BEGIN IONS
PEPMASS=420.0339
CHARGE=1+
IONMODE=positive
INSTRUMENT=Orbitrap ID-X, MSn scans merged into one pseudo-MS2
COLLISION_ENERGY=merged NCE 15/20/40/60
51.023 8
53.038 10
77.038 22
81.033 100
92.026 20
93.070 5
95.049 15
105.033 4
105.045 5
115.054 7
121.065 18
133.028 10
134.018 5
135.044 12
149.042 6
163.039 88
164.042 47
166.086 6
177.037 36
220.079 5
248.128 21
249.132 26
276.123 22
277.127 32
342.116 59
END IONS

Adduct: [M+H]+
Neutral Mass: 419.0264
Candidate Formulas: C16H18ClNO6S2 (+0.5 ppm), C15H7F6N5OS (-2.2 ppm), C17H14ClN5O2S2 (-2.7 ppm), C13H11ClFN5O8 (-3.3 ppm), C13H15ClF4N3O2PS (+4.5 ppm); 136 CHNOPSFCl formulas within 5 ppm
Formula: C16H18ClNO6S2
Fragments: 105.033 C7H5O+; 81.033 C5H5O+; 77.038 C6H5+; 53.038 C4H5+; 51.023 C4H3+
Name: 1-((3-chloro-4-methoxyphenyl)sulfonyl)-3-((furan-2-ylmethyl)sulfonyl)pyrrolidine
Smiles: O=S(=O)(c1ccc(OC)c(Cl)c1)N1CCC(S(=O)(=O)Cc2ccco2)C1
